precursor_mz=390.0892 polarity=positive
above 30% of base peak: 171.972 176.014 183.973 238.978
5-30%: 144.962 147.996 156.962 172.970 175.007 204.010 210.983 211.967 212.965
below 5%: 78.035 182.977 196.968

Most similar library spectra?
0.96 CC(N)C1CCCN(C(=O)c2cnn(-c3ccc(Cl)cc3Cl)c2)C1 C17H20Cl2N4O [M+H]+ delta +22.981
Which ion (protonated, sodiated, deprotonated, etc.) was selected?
[M+H]+
Which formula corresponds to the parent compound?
C18H17Cl2N5O
Inferred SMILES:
CN(C)Cc1ccnc(NC(=O)c2cnn(-c3ccc(Cl)cc3Cl)c2)c1
Any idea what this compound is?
1-(2,4-dichlorophenyl)-N-{4-[(dimethylamino)methyl]pyridin-2-yl}-1H-pyrazole-4-carboxamide
Which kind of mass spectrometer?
Bruker timsTOF Pro 2
Energy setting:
60 eV
Collision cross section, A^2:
205.7
